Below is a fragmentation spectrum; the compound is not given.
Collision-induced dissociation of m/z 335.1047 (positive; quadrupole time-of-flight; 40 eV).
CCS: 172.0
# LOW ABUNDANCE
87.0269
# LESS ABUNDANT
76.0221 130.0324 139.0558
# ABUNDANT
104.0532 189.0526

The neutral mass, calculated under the [M+H]+ assumption, is 335.1047 - 1.0073 = 334.0974 Da.
formula_candidates=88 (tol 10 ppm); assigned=C14H17F3N2O2S; error=+3.4 ppm; rdbe=6
Fragment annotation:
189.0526 C9H8F3O+, loss of C5H10N2OS
130.0324 C5H8NOS+, loss of C9H10F3NO
104.0532 C4H10NS+, loss of C10H8F3NO2
76.0221 C2H6NS+, loss of C12H12F3NO2
Observed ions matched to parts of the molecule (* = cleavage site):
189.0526 *C(c1ccc(OC)cc1)C(F)(F)F
130.0324 *C(=O)N1CCSCC1
104.0532 *N1CCSCC1
Hence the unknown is COc1ccc(C(NC(=O)N2CCSCC2)C(F)(F)F)cc1, corresponding to C14H17F3N2O2S.
Some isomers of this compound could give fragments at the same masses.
